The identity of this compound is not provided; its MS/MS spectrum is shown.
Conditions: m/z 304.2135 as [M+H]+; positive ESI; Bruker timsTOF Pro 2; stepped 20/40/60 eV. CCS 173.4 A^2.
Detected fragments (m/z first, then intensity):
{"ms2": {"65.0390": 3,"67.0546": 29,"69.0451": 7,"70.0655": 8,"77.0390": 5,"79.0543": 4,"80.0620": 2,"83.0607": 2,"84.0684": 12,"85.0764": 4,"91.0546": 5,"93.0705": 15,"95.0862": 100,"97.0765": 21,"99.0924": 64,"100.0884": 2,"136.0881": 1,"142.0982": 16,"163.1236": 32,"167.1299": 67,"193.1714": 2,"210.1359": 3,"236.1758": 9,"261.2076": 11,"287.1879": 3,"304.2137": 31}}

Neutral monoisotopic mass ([M+H]+): 304.2135 - 1.0073 = 303.2062 Da
Tolerance 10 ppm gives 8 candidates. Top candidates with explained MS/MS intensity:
C16H25N5O +1.0 ppm, 100%
C13H26FN5O2 -2.7 ppm, 84%
C14H30N3O2P -4.4 ppm, 68%
Looks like C16H25N5O is the answer: fragments fit, +1.0 ppm, RDBE 7.
How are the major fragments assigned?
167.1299 C8H15N4+, loss of C8H11NO
163.1236 C10H15N2+, loss of C6H11N3O
99.0924 C5H11N2+, loss of C11H15N3O
95.0862 C7H11+, loss of C9H15N5O
67.0546 C5H7+, loss of C11H19N5O
Annotated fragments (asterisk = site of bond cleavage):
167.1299 *N1CCN(C)C(c2ncc[nH]2)C1
99.0924 *C1CN(*)CCN1C
95.0862 *C(C1CC1)C1CC1
Identity: N-(dicyclopropylmethyl)-3-(1H-imidazol-2-yl)-4-methylpiperazine-1-carboxamide, C16H25N5O, structure CN1CCN(C(=O)NC(C2CC2)C2CC2)CC1c1ncc[nH]1.
